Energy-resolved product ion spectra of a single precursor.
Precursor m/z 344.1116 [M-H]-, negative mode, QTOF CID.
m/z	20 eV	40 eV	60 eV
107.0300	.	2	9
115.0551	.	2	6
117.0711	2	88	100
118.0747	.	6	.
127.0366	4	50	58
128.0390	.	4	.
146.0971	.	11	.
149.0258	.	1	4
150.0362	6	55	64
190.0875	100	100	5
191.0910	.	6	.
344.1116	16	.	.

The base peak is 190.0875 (C11H12NO2-) when the collision energy is low and 117.0711 (C9H9-) when it is high.
Main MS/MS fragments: 190.0875 C11H12NO2-, 150.0362 C8H5FNO-, 146.0971 C10H12N-, 127.0366 C7H5F2-, 117.0711 C9H9-. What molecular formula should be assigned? C19H17F2NO3. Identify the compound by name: rac-(3R,4R)-1-[2-(2,6-difluorophenyl)acetyl]-4-phenylpyrrolidine-3-carboxylic acid. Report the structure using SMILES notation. O=C(O)C1CN(C(=O)Cc2c(F)cccc2F)CC1c1ccccc1.
